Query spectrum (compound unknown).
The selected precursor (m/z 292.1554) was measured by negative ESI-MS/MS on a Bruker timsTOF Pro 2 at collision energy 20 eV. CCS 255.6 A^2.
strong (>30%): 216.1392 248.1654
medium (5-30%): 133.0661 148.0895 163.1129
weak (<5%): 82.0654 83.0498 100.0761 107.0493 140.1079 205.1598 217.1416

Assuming [M-H]-, subtracting the adduct gives 292.1554 + 1.0073 = 293.1627 Da for the neutral.
Of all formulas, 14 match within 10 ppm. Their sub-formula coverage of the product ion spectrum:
C16H23NO4 -0.1 ppm, 98%
C11H24ClN5O2 +2.8 ppm, 79%
C10H24N5O3P +3.4 ppm, 88%
C9H20FN7O3 +5.2 ppm, 88%
C12H19N7O2 +9.1 ppm, 80%
Top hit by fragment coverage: C16H23NO4 [-0.1 ppm, RDBE 6]
Fragment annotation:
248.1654 C15H22NO2-, loss of carbon dioxide (CO2)
216.1392 C14H18NO-, loss of C2H4O3
148.0895 C10H12O-, loss of C6H10NO3
140.1079 C8H14NO-, loss of C8H8O3
133.0661 C9H9O-, loss of C7H13NO3
100.0761 C5H10NO-, loss of C11H12O3
Solution: 2-{[2-(2-methoxyphenyl)propan-2-yl]carbamoyl}-3-methylbutanoic acid (C16H23NO4), SMILES CC(C)C(C(=O)O)C(=O)NC(C)(C)c1ccccc1OC.
